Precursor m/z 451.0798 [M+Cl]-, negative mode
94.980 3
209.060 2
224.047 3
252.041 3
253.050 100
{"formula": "C21H20O9", "np_class": "Shikimates and Phenylpropanoids; Isoflavonoids", "smiles": "O=c1c(-c2ccc(O)cc2)coc2cc(OC3OC(CO)C(O)C(O)C3O)ccc12", "name": "Daidzin", "reported_from": "Glycine max, Pueraria montana, Trifolium pratense and 26 more", "instrument": "Orbitrap ID-X", "collision_energy": "60% (normalized)"}
